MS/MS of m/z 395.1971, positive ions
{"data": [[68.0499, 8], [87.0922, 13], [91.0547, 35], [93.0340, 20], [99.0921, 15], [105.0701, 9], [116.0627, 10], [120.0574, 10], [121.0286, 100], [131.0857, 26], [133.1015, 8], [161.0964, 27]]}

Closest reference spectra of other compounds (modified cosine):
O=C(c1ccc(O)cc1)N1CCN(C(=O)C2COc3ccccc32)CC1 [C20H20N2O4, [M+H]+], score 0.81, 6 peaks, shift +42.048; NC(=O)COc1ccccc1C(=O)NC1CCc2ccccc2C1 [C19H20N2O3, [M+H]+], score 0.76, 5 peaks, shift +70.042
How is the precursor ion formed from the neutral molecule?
[M+H]+
Neutral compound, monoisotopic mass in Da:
394.1893
Formula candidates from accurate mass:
C23H26N2O4 (+1.4 ppm), C15H30N4O6S (+3.1 ppm), C19H30F3O3P (+3.4 ppm), C13H25ClF2N10 (-5.6 ppm); 89 CHNOPSFCl formulas within 10 ppm
What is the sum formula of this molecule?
C23H26N2O4
SMILES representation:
c1cccc(O)c1C(=O)N1CCN(C(=O)COc2ccc3c(c2)CCCC3)CC1
Which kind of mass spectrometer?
Bruker timsTOF Pro 2
Energy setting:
60 eV
Collision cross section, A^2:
197.6
